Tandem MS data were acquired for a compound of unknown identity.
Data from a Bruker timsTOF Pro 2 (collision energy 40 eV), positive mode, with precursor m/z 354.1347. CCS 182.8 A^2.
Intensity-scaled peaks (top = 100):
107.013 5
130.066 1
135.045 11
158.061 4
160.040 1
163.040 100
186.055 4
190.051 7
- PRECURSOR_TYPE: [M+H]+
- What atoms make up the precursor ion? C20H20NO5+
- Note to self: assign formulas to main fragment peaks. 190.051 C10H8NO3+, 163.040 C9H7O3+, 135.045 C8H7O2+
- Looking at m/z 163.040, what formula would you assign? C9H7O3+
- Proposed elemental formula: C20H19NO5
- What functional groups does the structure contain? ester, amide, methoxy, benzene ring
- Any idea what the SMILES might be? COC(=O)c1cccc2c1CCCN2C(=O)c1ccc2c(c1)OCCO2
